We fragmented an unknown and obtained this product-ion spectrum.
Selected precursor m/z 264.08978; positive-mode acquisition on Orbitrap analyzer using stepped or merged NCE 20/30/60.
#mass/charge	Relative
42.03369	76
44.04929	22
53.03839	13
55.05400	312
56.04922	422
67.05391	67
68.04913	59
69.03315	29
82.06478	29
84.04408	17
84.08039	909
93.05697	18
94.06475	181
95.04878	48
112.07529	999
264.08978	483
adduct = [M+H]+
formula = C13H14ClN3O
groups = secondary amine, benzene ring, piperidine, aryl chloride
smiles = Clc1ccc(-c2noc(C3CCNCC3)n2)cc1
